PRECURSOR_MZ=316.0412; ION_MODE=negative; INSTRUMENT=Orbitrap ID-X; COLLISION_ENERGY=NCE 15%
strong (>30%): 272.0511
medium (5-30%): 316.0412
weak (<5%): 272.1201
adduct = [M-H]-
candidate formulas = C17H10F3NS (-0.4 ppm), C11H18ClF2NOS2 (-0.5 ppm), C12H16NO5PS (-0.6 ppm), C13H16ClNO4S (-1.2 ppm), C11H10ClF2N5O2 (-2.0 ppm); 37 CHNOPSFCl formulas within 5 ppm
formula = C13H16ClNO4S
rdbe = 6
groups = carboxylic acid, sulfonamide, benzene ring, piperidine, aryl chloride
smiles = O=C(O)CC1CCCCN1S(=O)(=O)c1ccc(Cl)cc1
